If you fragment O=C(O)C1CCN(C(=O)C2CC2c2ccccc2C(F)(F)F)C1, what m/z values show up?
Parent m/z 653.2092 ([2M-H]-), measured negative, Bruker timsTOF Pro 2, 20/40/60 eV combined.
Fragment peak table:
m/z 114.0565 / 3; 282.1109 / 16; 326.1009 / 100.
CCS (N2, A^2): 238.1
